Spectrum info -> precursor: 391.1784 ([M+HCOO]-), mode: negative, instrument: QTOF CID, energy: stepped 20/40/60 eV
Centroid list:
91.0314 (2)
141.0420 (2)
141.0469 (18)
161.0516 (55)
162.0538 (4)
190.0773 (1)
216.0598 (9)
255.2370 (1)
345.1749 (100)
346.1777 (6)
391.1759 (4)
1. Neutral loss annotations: CH2O2 (formic acid from the adduct) to 345.1749
2. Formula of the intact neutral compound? C18H23FN4O2
3. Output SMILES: COC1CCCCC1NC(=O)NCc1ccc(-n2ccnc2)c(F)c1
4. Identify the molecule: 1-{[3-fluoro-4-(1H-imidazol-1-yl)phenyl]methyl}-3-(2-methoxycyclohexyl)urea
